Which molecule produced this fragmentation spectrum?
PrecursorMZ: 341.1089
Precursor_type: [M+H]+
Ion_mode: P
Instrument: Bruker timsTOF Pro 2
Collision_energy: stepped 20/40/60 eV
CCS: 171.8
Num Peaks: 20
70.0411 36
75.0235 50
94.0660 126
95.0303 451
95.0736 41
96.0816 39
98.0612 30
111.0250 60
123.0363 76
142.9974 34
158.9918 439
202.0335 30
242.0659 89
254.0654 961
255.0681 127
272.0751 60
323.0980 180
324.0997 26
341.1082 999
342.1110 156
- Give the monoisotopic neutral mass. 340.1005
- Main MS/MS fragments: 323.0980 C14H16FN4O2S+, 272.0751 C12H15FNO3S+, 254.0654 C12H13FNO2S+, 242.0659 C11H13FNO2S+, 158.9918 C6H4FO2S+, 96.0816 C6H10N+, 95.0303 C6H4F+, 75.0235 C6H3+
- Which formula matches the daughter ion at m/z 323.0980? C14H16FN4O2S+
- Molecular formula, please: C14H17FN4O3S
- Rings/DBs: 8
- Functional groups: alcohol; sulfonamide; benzene ring; piperidine; aryl fluoride
- What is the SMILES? O=S(=O)(c1ccccc1F)N1CCCC(O)(Cn2ccnn2)C1
- Name: 1-(2-fluorobenzenesulfonyl)-3-[(1H-1,2,3-triazol-1-yl)methyl]piperidin-3-ol
